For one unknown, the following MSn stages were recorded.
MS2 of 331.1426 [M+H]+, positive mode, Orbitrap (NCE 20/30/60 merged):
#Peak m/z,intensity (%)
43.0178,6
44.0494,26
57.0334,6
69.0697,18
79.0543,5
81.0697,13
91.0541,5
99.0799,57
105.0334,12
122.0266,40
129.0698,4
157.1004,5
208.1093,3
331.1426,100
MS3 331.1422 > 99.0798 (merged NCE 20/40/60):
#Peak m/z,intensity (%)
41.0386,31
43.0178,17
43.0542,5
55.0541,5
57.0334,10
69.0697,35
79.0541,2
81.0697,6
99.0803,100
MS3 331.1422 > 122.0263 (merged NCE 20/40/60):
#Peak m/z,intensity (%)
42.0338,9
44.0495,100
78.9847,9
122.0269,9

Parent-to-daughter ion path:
C13H23N4O4S+ -(C7H12N4O3S)-> C6H11O+
C13H23N4O4S+ -(C10H15N3O2)-> C3H8NO2S+
{"formula": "C13H22N4O4S", "smiles": "CN(CC(=O)Nc1cnn(CC2CCOCC2)c1)S(C)(=O)=O"}
